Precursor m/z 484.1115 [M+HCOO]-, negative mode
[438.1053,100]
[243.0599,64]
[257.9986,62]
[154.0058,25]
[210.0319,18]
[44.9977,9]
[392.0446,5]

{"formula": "C20H23ClFN3O3S", "precursor_ion": "C21H24ClFN3O5S-", "fragments": "438.1053 C20H22ClFN3O3S-", "neutral_losses": "CH2O2 (formic acid from the adduct) to 438.1053", "rdbe": "10", "smiles": "O=C(NCCCS(=O)(=O)N1CCN(c2ccc(F)cc2)CC1)c1ccc(Cl)cc1", "instrument": "Orbitrap ID-X", "collision_energy": "NCE 20%"}
